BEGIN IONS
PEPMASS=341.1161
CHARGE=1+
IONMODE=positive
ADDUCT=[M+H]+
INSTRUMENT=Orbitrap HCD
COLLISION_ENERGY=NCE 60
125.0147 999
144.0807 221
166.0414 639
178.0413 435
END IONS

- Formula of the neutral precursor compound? C18H17ClN4O
- Substructures: amide; benzene ring; aryl chloride
- Structure, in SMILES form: Cc1cccc(NC(=O)c2nnn(-c3cc(C)ccc3Cl)c2C)c1
